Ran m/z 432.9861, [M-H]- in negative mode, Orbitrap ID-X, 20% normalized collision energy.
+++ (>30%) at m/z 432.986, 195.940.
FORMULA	C18H15BrN2O4S
SMILES	COc1cccc(C2(C(=O)NS(=O)(=O)c3cc(Br)cc(C#N)c3)CC2)c1
